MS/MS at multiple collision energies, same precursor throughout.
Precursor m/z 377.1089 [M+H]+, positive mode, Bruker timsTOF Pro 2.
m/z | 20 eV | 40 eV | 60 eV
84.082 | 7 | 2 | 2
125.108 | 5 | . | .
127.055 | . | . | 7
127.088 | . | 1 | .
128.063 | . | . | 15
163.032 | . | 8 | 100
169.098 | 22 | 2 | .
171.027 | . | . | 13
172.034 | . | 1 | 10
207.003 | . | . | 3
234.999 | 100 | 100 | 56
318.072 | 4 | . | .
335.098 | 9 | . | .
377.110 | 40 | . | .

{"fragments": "234.999 C12H8ClOS+; 172.034 C11H8S+; 171.027 C11H7S+; 169.098 C8H13N2O2+", "formula": "C19H21ClN2O2S", "smiles": "CC(=O)NC1CCCN(C(=O)c2cc(C)c(-c3cccc(Cl)c3)s2)C1"}
